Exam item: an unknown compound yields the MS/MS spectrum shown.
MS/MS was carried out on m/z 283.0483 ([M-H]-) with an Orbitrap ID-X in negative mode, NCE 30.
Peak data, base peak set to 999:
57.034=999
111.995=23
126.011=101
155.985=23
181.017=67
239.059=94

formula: C12H13ClN2O4
smiles: O=C(O)CC1COCCN1C(=O)c1ccc(Cl)cn1
